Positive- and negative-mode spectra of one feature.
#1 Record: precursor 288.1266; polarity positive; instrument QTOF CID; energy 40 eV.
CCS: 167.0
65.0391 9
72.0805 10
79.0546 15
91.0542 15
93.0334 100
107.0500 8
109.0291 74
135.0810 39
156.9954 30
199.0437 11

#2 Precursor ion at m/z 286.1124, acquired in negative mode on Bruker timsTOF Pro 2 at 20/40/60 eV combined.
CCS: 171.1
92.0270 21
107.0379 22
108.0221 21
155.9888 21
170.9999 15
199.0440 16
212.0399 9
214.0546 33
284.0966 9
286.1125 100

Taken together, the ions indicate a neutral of 287.1193 from 288.1266 as [M+H]+, 287.1197 from 286.1124 as [M-H]-.
FORMULA	C13H21NO4S
FRAGMENTS	from the [M-H]- precursor, 214.0546 C9H12NO3S-; 199.0440 C9H11O3S-; 170.9999 C6H5NO3S-; 155.9888 C6H4O3S-; 92.0270 C6H4O-
SMILES	CCCOc1ccc(S(=O)(=O)NC(CC)CO)cc1
NAME	N-(1-hydroxybutan-2-yl)-4-propoxybenzene-1-sulfonamide
